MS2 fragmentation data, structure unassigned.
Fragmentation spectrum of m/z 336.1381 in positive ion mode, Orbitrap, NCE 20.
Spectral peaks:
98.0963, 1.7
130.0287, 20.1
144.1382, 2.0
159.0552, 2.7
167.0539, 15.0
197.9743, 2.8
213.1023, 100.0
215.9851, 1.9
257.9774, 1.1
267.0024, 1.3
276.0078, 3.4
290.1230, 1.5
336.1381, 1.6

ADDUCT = [M+H]+
FORMULA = C16H21N3O3S
SMILES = C(=O)(c1cccc(C#N)c1)N1CCC(N(C)S(=O)(=O)CC)CC1
